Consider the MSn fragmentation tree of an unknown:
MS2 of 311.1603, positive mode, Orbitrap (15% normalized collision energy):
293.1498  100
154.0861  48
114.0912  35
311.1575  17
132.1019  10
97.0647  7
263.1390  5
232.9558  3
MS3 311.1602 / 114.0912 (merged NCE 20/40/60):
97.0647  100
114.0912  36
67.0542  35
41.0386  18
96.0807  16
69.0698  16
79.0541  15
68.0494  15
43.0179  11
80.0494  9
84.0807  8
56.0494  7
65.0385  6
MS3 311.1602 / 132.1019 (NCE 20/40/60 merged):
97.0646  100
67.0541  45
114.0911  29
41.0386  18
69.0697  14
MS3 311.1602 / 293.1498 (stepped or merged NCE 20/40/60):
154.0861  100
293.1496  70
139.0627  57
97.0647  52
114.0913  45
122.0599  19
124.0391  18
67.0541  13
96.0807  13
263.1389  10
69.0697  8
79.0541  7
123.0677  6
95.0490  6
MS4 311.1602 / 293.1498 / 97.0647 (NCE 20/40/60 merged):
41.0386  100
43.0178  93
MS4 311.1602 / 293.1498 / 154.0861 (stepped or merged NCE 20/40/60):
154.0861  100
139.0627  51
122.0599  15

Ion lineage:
C15H23N2O5+, minus C9H11NO4 gives C6H12NO+
C15H23N2O5+, minus C9H9NO3 gives C6H14NO2+
C15H23N2O5+, minus H2O gives C15H21N2O4+, minus C9H12N2O3 gives C6H9O+
C15H23N2O5+, minus H2O gives C15H21N2O4+, minus C7H9NO2 gives C8H12NO2+
{"adduct": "[M+H]+", "formula": "C15H22N2O5", "smiles": "COc1ccc(NC(=O)NCC2(O)CCOCC2)c(OC)c1"}
